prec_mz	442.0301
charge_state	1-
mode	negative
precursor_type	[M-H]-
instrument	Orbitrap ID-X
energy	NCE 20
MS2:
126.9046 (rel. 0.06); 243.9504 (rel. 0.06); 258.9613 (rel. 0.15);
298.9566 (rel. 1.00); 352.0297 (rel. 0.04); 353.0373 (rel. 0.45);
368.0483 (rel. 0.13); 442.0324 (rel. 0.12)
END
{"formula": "C20H15Cl2N5OS", "groups": "amide; thioether; benzene ring; aryl chloride", "smiles": "c1ccc2ccc(NC(=O)CSc3nnc(-c4ccc(Cl)c(Cl)c4)n3N)cc2c1"}
